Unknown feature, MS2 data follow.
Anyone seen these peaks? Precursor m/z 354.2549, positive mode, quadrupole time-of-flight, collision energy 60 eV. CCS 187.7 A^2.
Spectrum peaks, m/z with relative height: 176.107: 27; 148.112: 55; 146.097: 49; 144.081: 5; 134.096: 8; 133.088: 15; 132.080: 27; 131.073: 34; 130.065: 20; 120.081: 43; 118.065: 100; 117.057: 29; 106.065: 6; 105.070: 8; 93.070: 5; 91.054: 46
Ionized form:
[M+H]+
What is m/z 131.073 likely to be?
C9H9N+
Proposed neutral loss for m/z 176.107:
C11H18N2
Characteristic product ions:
91.054 = benzyl/tropylium
Molecular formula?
C22H31N3O
Groups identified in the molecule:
secondary amine, aniline nitrogen, benzene ring, morpholine
Propose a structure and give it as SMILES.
CC(C)C(CNCc1ccccc1N1CCOCC1)Nc1ccccc1
